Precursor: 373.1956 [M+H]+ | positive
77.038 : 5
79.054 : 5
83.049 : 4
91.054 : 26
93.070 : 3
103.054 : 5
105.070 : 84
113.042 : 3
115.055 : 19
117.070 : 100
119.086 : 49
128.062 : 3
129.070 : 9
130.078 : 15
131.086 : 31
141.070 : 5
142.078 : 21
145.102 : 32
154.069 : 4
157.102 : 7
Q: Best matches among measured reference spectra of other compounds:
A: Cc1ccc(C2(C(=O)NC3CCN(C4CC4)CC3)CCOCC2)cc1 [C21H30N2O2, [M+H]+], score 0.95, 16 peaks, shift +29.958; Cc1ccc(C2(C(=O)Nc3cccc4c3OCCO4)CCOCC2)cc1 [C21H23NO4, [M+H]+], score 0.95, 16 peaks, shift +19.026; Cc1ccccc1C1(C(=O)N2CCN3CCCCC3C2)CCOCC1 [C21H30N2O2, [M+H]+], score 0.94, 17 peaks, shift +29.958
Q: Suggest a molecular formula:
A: C21H28N2O2S
Q: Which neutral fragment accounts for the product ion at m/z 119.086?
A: C12H18N2O2S
Q: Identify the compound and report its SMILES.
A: Cc1ccc(C2(C(=O)NCc3nc(C(C)(C)C)cs3)CCOCC2)cc1
Q: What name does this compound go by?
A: N-[(4-tert-butyl-1,3-thiazol-2-yl)methyl]-4-(4-methylphenyl)oxane-4-carboxamide
Q: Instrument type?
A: Bruker timsTOF Pro 2
Q: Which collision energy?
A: 60 eV
Q: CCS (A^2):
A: 193.6
